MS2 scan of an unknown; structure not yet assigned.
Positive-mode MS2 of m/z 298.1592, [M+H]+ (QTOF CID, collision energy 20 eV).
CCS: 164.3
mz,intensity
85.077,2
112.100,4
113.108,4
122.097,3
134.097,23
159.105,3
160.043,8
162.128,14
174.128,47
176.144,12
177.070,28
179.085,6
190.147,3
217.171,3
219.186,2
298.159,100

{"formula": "C14H23N3O2S", "smiles": "CCC1CN(C)c2ccccc2CN1CCS(N)(=O)=O"}
